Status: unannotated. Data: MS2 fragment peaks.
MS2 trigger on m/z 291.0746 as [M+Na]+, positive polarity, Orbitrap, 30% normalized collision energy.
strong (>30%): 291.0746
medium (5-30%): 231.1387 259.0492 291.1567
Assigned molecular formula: C15H12N2O3
What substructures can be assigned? ester; methoxy; benzene ring; pyridine
Please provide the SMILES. COC(=O)c1[nH]c(=O)c2ccccc2c1-c1ccc[nH]1
Proposed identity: methyl 1-oxo-4-(1H-pyrrol-2-yl)-2H-isoquinoline-3-carboxylate
